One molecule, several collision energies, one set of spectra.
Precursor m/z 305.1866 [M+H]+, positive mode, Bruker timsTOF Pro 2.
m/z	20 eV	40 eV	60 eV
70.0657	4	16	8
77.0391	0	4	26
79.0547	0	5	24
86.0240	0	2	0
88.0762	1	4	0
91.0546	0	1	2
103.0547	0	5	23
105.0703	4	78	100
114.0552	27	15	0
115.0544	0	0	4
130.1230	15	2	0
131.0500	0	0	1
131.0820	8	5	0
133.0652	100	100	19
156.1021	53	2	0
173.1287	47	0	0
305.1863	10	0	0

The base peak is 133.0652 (C9H9O+) when the collision energy is low and 105.0703 (C8H9+) when it is high.
Question: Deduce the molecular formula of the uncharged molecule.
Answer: C17H24N2O3
Question: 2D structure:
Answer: CC(C)OC1CCN(C(=O)NC2CCOc3ccccc32)C1
